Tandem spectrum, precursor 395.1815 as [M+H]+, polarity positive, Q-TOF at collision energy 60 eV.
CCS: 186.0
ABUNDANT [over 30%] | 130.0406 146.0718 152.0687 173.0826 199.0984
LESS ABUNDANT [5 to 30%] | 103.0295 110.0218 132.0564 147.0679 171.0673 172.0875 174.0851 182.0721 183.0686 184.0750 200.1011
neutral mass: 394.1729
precursor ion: C18H22F3N6O+
fragments: 199.0984 C11H11N4+; 173.0826 C9H9N4+; 152.0687 C6H9F3N+; 110.0218 C3H3F3N+
formula: C18H21F3N6O
rdbe: 10
groups: lactam; tertiary amine; aniline nitrogen; pyridine; piperazine; trifluoromethyl
smiles: O=C1C(N2CCN(c3ccc4nccnc4n3)CC2)CCCN1CC(F)(F)F
